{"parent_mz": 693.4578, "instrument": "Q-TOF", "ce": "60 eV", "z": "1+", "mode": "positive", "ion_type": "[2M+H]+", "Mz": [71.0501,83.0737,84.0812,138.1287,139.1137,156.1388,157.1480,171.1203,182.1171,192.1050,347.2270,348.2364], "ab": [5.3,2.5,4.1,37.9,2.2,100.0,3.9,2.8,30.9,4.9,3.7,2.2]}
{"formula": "C20H30N2O3", "fragments": "192.1050 C11H14NO2+, 156.1388 C9H18NO+, 138.1287 C9H16N+, 84.0812 C5H10N+, 71.0501 C4H7O+", "smiles": "CCOc1ccccc1CCNC(=O)N1CCC(C2CCCO2)CC1"}
